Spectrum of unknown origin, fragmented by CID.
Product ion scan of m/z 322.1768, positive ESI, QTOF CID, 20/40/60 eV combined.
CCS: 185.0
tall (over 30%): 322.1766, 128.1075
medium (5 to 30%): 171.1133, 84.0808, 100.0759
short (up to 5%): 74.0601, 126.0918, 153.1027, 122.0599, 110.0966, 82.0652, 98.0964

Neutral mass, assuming [M+H]+: 322.1768 - 1.0073 = 321.1695 Da.
How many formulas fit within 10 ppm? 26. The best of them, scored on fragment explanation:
C9H23N9O2S -0.1 ppm, 98%
C16H23N3O4 +2.1 ppm, 98%
C9H20FN9O3 +6.9 ppm, 100%
C11H21F2N7O2 -9.2 ppm, 100%
Parsimony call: C16H23N3O4 (+2.1 ppm, RDBE 7) beats C9H20FN9O3, which covers the fragments equally but needs more heteroatom kinds.
Interpreting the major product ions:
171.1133 C8H15N2O2+, loss of C8H9NO2
153.1027 C8H13N2O+, loss of C8H11NO3
128.1075 C7H14NO+, loss of C9H10N2O3
126.0918 C7H12NO+, loss of C9H12N2O3
100.0759 C5H10NO+, loss of C11H14N2O3
84.0808 C5H10N+, loss of C11H14N2O4; tetrahydropyridinium (piperidine type)
74.0601 C3H8NO+, loss of C13H16N2O3
Fragment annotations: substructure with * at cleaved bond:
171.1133 *C(=O)NC1CCN(CCO)CC1
153.1027 *CCN1CCC(NC(*)=O)CC1
128.1075 *C1CCN(CCO)CC1
126.0918 *C1CCN(CCO)CC1
Record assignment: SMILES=C1(NC(=O)C(=O)Nc2ccc(OC)cc2)CCN(CCO)CC1; formula=C16H23N3O4
